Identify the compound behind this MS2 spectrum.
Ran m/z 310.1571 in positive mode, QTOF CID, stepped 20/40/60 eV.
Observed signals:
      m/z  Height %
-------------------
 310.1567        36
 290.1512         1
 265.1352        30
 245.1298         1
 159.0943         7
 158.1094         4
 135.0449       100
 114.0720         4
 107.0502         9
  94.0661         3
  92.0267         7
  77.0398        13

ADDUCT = [M+H]+
FORMULA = C15H20FN3O3
SMILES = COc1ccc(C(=O)NCC2CC(F)CN2CC(N)=O)cc1
